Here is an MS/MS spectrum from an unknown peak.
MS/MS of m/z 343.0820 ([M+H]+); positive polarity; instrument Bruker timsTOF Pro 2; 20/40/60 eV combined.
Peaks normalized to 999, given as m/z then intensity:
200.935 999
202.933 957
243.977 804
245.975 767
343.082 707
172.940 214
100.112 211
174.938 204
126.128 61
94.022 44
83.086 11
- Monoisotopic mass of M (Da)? 342.0743
- Assign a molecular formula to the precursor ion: C15H21BrFN2O+
- Main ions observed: 243.977 C9H8BrFNO+, 200.935 C7H3BrFO+, 172.940 C6H3BrF+, 126.128 C8H16N+, 100.112 C6H14N+, 94.022 C6H3F+
- Formula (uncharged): C15H20BrFN2O
- What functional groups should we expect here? amide; tertiary amine; benzene ring; piperidine; aryl fluoride; aryl bromide
- Identify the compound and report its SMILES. CC1CCCN(CCNC(=O)c2cc(Br)ccc2F)C1
